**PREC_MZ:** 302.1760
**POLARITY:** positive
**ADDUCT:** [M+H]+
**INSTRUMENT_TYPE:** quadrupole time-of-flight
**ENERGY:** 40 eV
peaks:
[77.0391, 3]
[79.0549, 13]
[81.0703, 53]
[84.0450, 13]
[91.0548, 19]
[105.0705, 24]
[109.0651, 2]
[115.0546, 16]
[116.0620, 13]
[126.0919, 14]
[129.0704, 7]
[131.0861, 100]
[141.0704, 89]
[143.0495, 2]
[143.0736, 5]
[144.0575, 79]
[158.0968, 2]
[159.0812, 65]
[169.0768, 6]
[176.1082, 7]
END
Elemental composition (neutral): C18H23NO3
Compound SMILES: Cc1ccccc1C1CC1C(=O)NC1CCC(C(=O)O)CC1
Name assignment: 4-[2-(2-methylphenyl)cyclopropaneamido]cyclohexane-1-carboxylic acid
